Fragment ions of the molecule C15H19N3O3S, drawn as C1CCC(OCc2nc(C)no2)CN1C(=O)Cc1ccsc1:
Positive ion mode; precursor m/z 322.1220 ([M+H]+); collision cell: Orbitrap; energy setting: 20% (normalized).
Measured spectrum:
strong (>30%): 84.0804 198.1236 208.0790 322.1222
weak (<5%): 97.0103
